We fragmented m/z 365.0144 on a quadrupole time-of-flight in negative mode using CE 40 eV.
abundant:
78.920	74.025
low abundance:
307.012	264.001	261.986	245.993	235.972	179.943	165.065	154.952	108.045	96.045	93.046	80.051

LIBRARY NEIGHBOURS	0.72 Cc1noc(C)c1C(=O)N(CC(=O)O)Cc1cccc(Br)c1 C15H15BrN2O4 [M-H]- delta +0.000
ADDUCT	[M-H]-
NEUTRAL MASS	366.0215
FORMULA	C15H15BrN2O4
FRAGMENTS	235.972 C10H7BrNO-, 78.920 Br-, 74.025 C2H4NO2-
GROUPS	carboxylic acid; amide; benzene ring; aryl bromide
SMILES	C(CC(=O)NCC(=O)O)c1nc(C)c(-c2ccc(Br)cc2)o1
